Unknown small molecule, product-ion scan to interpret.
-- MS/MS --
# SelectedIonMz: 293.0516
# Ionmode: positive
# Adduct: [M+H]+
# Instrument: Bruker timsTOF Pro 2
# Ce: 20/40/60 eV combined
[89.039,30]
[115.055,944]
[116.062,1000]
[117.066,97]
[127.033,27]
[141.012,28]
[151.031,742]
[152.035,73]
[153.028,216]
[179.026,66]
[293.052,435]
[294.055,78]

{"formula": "C14H13ClN2OS", "smiles": "Cc1csc(NC(=O)C2(c3ccc(Cl)cc3)CC2)n1"}
